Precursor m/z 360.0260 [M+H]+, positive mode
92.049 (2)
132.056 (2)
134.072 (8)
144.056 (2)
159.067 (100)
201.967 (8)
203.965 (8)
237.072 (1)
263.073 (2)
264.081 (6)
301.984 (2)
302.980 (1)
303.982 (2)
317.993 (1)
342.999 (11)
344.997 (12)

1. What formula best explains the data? C15H11BrFN5
2. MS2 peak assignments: 342.999 C15H9BrFN4+; 201.967 C7H6BrFN+; 159.067 C8H7N4+
3. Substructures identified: guanidine; benzene ring; imidazole; aryl fluoride; aryl bromide
4. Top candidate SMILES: NC1=Nc2nc3ccccc3n2C(c2ccc(F)c(Br)c2)N1
5. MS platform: Bruker timsTOF Pro 2
6. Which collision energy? 40 eV
7. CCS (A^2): 170.7
